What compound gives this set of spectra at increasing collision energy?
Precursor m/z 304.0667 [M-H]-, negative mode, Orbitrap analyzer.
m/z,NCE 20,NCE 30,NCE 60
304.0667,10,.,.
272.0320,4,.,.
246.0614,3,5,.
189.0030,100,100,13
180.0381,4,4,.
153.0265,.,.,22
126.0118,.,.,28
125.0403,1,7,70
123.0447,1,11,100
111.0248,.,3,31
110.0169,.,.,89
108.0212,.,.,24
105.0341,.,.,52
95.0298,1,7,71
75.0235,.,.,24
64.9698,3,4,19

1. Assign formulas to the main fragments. 189.0030 C7H6FO3S-; 125.0403 C7H6FO-; 111.0248 C6H4FO-; 110.0169 C6H3FO-; 105.0341 C7H5O-; 95.0298 C6H4F-; 75.0235 C6H3-; 64.9698 HO2S-
2. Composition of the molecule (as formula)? C12H16FNO5S
3. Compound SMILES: CCCN(CC(=O)O)S(=O)(=O)c1ccc(OC)c(F)c1
